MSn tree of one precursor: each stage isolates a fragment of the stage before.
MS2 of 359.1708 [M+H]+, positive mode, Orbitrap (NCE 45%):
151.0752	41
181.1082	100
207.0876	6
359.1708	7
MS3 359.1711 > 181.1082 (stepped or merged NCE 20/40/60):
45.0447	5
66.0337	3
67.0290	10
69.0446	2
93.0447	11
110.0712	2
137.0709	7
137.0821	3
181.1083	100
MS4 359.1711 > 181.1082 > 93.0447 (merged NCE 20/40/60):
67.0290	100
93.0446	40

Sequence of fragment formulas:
C18H23N4O4+ -(C10H10O3)-> C8H13N4O+
Formula	C18H22N4O4
Smiles	COc1ccc(CC(=O)Nc2cc(N3CCOCC3)ncn2)cc1OC
